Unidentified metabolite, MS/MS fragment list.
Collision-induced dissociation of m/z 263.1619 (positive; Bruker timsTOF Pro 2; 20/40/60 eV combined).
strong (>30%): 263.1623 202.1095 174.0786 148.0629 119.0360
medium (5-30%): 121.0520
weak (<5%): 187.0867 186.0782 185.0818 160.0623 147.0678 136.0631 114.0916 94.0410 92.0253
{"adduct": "[M+H]+", "fragments": "202.1095 C10H12N5+, 174.0786 C8H8N5+, 148.0629 C6H6N5+", "formula": "C12H18N6O", "rdbe": "7", "smiles": "OCCNC1CCN(c2ncnc3nc[nH]c23)CC1", "name": "2-{[1-(7H-purin-6-yl)piperidin-4-yl]amino}ethan-1-ol"}
